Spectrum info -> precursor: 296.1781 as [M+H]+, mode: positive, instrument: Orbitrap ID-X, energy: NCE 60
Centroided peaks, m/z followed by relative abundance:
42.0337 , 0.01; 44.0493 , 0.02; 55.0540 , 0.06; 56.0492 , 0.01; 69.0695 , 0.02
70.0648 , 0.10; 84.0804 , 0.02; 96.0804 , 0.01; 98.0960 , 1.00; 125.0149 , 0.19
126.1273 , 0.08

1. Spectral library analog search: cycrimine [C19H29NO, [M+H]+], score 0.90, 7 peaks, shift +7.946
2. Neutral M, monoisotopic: 295.1703
3. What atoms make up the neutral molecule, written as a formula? C17H26ClNO
4. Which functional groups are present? tertiary amine, benzene ring, piperidine, aryl chloride
5. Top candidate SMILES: Clc1ccc(CCCOCCCN2CCCCC2)cc1
6. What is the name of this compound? Pitolisant
